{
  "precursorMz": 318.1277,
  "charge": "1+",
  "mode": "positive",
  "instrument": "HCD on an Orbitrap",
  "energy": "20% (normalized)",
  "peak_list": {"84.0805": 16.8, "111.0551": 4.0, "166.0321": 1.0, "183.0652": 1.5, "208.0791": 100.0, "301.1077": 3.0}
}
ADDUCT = [M+H]+
FORMULA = C16H19N3O2S
SMILES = Cc1nccc(OC2CCCN(C(=O)Cc3ccsc3)C2)n1
